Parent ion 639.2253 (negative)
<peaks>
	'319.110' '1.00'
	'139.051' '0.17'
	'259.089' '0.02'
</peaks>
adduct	[2M-H]-
formula	C16H17FN2O4
precursor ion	C32H33F2N4O8-
smiles	Cc1noc(C)c1C(=O)NC(C)(CC(=O)O)c1cccc(F)c1
instrument	Bruker timsTOF Pro 2
collision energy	40 eV
ccs	238.6
